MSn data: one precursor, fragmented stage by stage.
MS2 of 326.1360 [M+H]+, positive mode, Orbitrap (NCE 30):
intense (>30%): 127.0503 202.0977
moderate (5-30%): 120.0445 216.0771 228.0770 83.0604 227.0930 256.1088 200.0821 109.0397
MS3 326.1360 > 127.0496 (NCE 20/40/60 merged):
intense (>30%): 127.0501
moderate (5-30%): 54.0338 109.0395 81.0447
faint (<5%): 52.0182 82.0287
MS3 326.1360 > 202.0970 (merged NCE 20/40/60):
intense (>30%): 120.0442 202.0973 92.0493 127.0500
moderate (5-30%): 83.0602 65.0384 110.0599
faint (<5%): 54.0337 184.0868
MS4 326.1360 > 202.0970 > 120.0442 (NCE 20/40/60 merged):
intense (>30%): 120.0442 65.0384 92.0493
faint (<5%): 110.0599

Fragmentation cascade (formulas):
C15H16N7O2+ -(C4H4N4O)-> C11H12N3O+ -(C4H6N2)-> C7H6NO+
FORMULA: C15H15N7O2
SMILES: c1(C(=O)c2ccc(NC(=O)CCn3cnnn3)cc2)nccn1C
